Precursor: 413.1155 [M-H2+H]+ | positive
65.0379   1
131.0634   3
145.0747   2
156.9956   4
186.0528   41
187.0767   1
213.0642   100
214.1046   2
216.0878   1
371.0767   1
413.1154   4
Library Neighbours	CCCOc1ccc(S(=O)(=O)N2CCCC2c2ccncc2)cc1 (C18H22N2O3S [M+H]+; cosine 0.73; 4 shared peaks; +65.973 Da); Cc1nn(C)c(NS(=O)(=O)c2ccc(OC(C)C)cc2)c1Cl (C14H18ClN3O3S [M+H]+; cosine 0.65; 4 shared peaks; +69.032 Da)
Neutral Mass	414.1225
Candidate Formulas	C20H28FO2PS2 (-3.3 ppm), C19H21F3N2O3S (+3.3 ppm), C16H22N4O7S (+7.1 ppm); 220 CHNOPSFCl formulas within 10 ppm
Formula	C19H21F3N2O3S
Precursor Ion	C19H20F3N2O3S+
Fragments	213.0642 C10H8F3N2+, 186.0528 C9H7F3N+, 156.9956 C6H5O3S+
Smiles	c1(S(=O)(=O)Nc2cccc3c2CN(CC(F)(F)F)C3)ccc(OC(C)C)cc1
Instrument	Bruker timsTOF Pro 2
Collision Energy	40 eV
Ccs	197.9
